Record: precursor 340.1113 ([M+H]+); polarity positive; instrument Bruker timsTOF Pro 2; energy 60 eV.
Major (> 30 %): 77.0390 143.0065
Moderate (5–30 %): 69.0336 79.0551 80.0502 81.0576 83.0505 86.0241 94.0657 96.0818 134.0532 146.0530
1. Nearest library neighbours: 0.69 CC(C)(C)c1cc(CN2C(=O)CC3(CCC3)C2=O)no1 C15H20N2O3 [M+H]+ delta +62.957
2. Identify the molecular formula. C17H19ClFNO3
3. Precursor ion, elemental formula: C17H20ClFNO3+
4. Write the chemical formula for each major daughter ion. 146.0530 C10H7F+; 143.0065 C7H5ClF+; 134.0532 C9H7F+; 81.0576 C5H7N+; 77.0390 C6H5+
5. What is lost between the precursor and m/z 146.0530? C7H13ClNO3
6. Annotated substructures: amide; alcohol; benzene ring; aryl fluoride; aryl chloride
7. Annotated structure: O=C(C1CCOC1c1ccc(Cl)c(F)c1)N1CC(O)(C2CC2)C1
